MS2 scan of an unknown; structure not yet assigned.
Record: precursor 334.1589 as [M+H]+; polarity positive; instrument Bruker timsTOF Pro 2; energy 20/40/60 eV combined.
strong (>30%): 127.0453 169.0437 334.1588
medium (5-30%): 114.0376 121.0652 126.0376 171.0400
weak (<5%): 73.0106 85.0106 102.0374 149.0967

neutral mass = 333.1511
precursor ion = C17H24N3O2S+
fragments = 169.0437 C7H9N2OS+; 149.0967 C10H13O+; 127.0453 C6H9NS+; 126.0376 C6H8NS+; 121.0652 C8H9O+; 114.0376 C5H8NS+
formula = C17H23N3O2S
rdbe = 8
groups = methoxy, urea, benzene ring, thiazole
smiles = COc1cccc(CC(C)NC(=O)NCc2sc(C)nc2C)c1
